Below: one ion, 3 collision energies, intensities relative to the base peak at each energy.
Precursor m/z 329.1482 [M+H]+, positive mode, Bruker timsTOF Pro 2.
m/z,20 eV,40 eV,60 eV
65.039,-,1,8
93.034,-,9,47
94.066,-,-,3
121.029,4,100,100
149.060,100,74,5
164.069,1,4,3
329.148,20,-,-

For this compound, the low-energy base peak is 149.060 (C9H9O2+) and the high-energy base peak is 121.029 (C7H5O2+).
Fragments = 149.060 C9H9O2+, 121.029 C7H5O2+, 93.034 C6H5O+
Formula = C16H19F3N2O2
Smiles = CCOc1ccc(C(=O)NCC23CNCC2(C(F)(F)F)C3)cc1
Name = rac-4-ethoxy-N-{[(1R,5S)-5-(trifluoromethyl)-3-azabicyclo[3.1.0]hexan-1-yl]methyl}benzamide
